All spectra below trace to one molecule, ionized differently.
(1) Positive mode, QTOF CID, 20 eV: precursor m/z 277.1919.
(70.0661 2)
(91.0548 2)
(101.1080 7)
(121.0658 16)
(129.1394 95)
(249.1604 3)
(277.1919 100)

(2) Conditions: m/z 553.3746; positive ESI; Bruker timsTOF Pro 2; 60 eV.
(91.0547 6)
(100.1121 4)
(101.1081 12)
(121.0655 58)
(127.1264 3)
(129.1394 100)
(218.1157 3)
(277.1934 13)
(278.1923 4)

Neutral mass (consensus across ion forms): 276.1846 from 277.1919 as [M+H]+; 276.1837 from 553.3746 as [2M+H]+
{"formula": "C16H24N2O2", "fragments": "from the [2M+H]+ precursor, 129.1394 C7H17N2+; 121.0655 C8H9O+; 101.1081 C5H13N2+; 100.1121 C6H14N+; 91.0547 C7H7+", "smiles": "CCCN(C(=O)Cc1ccccc1OC)C1CCNC1"}
